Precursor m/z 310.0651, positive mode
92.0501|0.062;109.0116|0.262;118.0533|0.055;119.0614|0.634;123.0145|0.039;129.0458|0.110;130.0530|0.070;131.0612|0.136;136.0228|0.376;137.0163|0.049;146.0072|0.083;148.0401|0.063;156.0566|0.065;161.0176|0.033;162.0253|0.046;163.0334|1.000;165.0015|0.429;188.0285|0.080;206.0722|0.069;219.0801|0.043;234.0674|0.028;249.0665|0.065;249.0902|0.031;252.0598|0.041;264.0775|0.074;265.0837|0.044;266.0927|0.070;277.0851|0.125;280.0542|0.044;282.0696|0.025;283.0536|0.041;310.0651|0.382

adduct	[M+H]+
candidate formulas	C16H11N3O2S (+2.0 ppm), C6H18ClFN5O2PS (-4.3 ppm), C10H16ClN3O4S (+9.1 ppm); 65 CHNOPSFCl formulas within 10 ppm
formula	C16H11N3O2S
precursor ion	C16H12N3O2S+
fragments	280.0542 C15H10N3OS+; 188.0285 C9H6N3S+; 146.0072 C8H4NS+
smiles	C(=Cc1csc(-c2ccc3c(c2)OCO3)n1)c1ccncn1
instrument	Bruker timsTOF Pro 2
collision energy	40 eV
ccs	178.9
